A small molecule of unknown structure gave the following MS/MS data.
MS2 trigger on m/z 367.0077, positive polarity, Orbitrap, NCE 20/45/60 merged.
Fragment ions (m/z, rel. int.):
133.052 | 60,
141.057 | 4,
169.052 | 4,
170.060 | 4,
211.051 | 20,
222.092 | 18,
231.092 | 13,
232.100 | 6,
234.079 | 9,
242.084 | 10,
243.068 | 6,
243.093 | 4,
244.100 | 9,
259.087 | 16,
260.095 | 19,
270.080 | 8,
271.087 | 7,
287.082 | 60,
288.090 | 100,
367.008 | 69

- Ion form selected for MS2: [M+H]+
- Composition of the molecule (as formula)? C18H11BrN2O2
- Top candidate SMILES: N#Cc1c(-c2ccccc2)cc(-c2cc(Br)ccc2O)[nH]c1=O
- Name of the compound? TCS PIM-1 1
